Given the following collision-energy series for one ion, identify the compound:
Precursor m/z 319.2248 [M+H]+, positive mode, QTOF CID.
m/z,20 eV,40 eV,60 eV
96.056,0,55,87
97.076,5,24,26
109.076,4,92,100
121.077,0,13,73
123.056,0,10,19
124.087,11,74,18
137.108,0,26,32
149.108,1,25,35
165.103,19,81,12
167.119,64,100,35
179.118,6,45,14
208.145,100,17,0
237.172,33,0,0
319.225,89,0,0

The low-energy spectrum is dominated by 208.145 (C11H18N3O+), the high-energy spectrum by 109.076 (C6H9N2+).
Major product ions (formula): 208.145 C11H18N3O+, 179.118 C10H15N2O+, 167.119 C9H15N2O+, 165.103 C9H13N2O+, 149.108 C9H13N2+, 137.108 C8H13N2+, 124.087 C6H10N3+, 123.056 C6H7N2O+
State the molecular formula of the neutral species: C16H26N6O
What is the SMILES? CCn1ccnc1C1OCCC1CNCc1c(C)nnn1CC
